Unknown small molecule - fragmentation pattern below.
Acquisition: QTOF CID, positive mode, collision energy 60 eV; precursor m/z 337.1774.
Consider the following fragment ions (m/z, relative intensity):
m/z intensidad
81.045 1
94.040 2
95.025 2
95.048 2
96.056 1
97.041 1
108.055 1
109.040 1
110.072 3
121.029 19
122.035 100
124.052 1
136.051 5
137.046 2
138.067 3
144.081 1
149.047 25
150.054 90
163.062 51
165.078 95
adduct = [M+H]+
precursor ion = C18H21N6O+
formula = C18H20N6O
rdbe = 12
smiles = CN(C)c1ncc(NC(=O)N2CCc3c(CC#N)cccc3C2)cn1
name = 5-(cyanomethyl)-N-[2-(dimethylamino)pyrimidin-5-yl]-1,2,3,4-tetrahydroisoquinoline-2-carboxamide
